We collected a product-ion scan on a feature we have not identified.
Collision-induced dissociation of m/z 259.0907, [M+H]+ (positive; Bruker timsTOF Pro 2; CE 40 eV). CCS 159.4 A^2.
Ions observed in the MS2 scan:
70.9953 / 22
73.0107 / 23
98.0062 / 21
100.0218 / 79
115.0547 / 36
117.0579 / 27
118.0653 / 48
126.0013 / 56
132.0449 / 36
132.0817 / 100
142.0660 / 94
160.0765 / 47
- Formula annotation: C14H14N2OS
- Report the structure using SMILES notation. Cc1ncsc1C(=O)N1c2ccccc2CC1C
